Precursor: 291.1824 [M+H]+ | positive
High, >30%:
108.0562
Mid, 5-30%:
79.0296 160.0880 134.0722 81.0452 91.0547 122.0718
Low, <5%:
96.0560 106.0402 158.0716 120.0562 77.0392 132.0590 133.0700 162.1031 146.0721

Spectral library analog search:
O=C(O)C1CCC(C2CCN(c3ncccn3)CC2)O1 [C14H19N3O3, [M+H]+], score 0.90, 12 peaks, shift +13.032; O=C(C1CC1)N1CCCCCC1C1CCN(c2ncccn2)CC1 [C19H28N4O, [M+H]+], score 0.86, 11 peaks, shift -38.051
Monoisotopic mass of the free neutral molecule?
290.1743
Assigned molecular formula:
C15H22N4O2
Main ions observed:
160.0880 C9H10N3+, 134.0722 C7H8N3+, 122.0718 C6H8N3+, 108.0562 C5H6N3+, 96.0560 C4H6N3+, 91.0547 C7H7+, 81.0452 C4H5N2+, 79.0296 C4H3N2+
Top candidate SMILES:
NC(=O)C1CCOC1CC1CCN(c2ncccn2)CC1
Which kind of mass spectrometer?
Bruker timsTOF Pro 2
CE:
60 eV
Collision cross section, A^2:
160.6
